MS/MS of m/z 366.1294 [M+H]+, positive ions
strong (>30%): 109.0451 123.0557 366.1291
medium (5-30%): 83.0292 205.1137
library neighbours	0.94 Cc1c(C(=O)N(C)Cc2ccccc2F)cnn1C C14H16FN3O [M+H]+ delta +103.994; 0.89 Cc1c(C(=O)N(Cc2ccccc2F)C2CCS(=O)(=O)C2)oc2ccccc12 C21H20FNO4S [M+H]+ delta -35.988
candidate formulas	C17H20FN3O3S (+3.2 ppm), C15H22F3N3S2 (+3.8 ppm), C14H18F3N3O5 (+6.2 ppm), C17H23ClF3NS (+8.1 ppm), C9H19ClF3N7O3 (+8.6 ppm); 101 CHNOPSFCl formulas within 10 ppm
formula	C17H20FN3O3S
fragments	123.0557 C6H7N2O+, 109.0451 C7H6F+
diagnostic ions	109.0451 = fluorobenzyl
smiles	C1C(N(Cc2ccccc2F)C(=O)c2cc(C)nn2C)CCS1(=O)=O
instrument	Bruker timsTOF Pro 2
collision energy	stepped 20/40/60 eV
ccs	183.1
